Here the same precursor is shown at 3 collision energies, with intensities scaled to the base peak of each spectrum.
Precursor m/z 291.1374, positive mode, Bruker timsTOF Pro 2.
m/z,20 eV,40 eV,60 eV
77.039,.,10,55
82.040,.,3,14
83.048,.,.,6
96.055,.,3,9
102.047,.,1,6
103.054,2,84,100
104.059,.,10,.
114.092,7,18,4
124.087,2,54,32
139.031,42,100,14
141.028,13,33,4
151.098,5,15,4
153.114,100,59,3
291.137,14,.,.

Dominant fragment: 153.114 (C7H13N4+) at low energy, 103.054 (C8H7+) at high energy.
Adduct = [M+H]+
Fragments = 153.114 C7H13N4+, 151.098 C7H11N4+, 139.031 C8H8Cl+, 124.087 C6H10N3+, 103.054 C8H7+, 82.040 C3H4N3+, 77.039 C6H5+
Formula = C15H19ClN4
Smiles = Clc1ccc(C(C)N2CCCC(c3nnc[nH]3)C2)cc1
Name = 1-[1-(4-chlorophenyl)ethyl]-3-(4H-1,2,4-triazol-3-yl)piperidine
